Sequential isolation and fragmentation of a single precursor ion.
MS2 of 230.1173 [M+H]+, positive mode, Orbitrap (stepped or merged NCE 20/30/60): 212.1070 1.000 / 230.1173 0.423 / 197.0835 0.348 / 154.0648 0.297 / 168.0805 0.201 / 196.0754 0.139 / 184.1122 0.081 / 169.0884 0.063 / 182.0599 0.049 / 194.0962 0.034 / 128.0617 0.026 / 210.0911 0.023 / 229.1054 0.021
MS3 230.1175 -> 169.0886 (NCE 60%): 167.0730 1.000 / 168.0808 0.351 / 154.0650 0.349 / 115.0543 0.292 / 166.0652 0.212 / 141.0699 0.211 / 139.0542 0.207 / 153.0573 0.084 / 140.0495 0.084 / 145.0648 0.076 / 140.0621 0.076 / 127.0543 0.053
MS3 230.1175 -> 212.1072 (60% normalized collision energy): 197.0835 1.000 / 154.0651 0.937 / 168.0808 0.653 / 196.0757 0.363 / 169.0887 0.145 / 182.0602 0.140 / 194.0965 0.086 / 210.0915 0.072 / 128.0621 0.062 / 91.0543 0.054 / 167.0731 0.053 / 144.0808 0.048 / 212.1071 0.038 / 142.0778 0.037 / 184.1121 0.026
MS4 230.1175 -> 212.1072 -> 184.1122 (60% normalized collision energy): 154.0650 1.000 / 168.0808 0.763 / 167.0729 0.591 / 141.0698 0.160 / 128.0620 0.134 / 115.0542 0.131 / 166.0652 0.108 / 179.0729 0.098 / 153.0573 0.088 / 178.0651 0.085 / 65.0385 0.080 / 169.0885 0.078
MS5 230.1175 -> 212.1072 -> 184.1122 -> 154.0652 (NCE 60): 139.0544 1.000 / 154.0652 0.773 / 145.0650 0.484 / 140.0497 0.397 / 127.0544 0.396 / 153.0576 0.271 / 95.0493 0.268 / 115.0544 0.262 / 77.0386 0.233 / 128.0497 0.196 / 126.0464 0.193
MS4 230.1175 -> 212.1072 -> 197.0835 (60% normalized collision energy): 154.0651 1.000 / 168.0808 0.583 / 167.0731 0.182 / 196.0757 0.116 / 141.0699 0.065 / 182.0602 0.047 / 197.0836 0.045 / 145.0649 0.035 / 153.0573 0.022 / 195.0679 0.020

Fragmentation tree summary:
C14H16NO2+ -(C2H5O2)-> C12H11N+
C14H16NO2+ -(H2O)-> C14H14NO+ -(CO)-> C13H14N+ -(C2H6)-> C11H8N+
C14H16NO2+ -(H2O)-> C14H14NO+ -(CH3)-> C13H11NO+
From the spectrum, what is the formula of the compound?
C14H15NO2
Q: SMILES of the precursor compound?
Cc1ccc(-n2c(C)ccc2C)c(C(=O)O)c1
What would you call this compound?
2-(2,5-dimethyl-1H-pyrrol-1-yl)-5-methylbenzoic acid
